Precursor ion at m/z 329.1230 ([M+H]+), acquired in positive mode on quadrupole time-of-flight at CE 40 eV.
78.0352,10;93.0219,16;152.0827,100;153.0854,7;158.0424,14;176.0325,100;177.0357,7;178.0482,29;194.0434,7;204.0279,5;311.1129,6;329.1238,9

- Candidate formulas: C16H19ClF2N2O (+1.0 ppm), C14H15F3N4O2 (+3.1 ppm), C14H27Cl2O2P (+9.6 ppm), C14H21ClN4OS (+9.9 ppm); 59 CHNOPSFCl formulas within 10 ppm
- Neutral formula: C14H15F3N4O2
- What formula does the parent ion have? C14H16F3N4O2+
- Peak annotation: 311.1129 C14H14F3N4O+, 204.0279 C8H5F3NO2+, 178.0482 C7H7F3NO+, 176.0325 C7H5F3NO+
- Write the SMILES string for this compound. Cc1nn(C)c(NC(=O)c2cccc(OCC(F)(F)F)n2)c1C
